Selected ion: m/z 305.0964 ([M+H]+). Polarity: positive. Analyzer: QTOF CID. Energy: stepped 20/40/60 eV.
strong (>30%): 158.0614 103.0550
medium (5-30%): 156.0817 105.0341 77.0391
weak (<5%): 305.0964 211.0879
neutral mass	304.0882
precursor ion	C15H17N2O3S+
fragments	158.0614 C10H8NO+, 77.0391 C6H5+
diagnostic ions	77.0391 = phenyl
formula	C15H16N2O3S
rdbe	9
groups	sulfonamide, benzene ring, alkyne
smiles	C#CCN(Cc1ncc(-c2ccccc2)o1)S(=O)(=O)CC
name	N-[(5-phenyl-1,3-oxazol-2-yl)methyl]-N-(prop-2-yn-1-yl)ethane-1-sulfonamide
